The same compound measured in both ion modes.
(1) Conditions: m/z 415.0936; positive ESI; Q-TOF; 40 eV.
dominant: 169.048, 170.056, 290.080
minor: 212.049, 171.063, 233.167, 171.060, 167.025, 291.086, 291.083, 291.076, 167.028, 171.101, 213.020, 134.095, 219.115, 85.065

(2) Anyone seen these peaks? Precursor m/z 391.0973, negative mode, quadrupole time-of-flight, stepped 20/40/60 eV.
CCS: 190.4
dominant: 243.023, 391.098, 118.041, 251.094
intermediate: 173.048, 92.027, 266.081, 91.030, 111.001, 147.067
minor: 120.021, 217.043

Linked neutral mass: 392.1044 from 415.0936 as [M+Na]+; 392.1046 from 391.0973 as [M-H]-
Formula	C21H17ClN4O2
Fragments	from the [M-H]- precursor, 266.081 C14H10N4O2-; 251.094 C14H11N4O-; 173.048 C8H5N4O-; 118.041 C6H4N3-; 111.001 C6H4Cl-
Smiles	O=C(NCc1nnc2ccccn12)c1ccccc1OCc1ccc(Cl)cc1
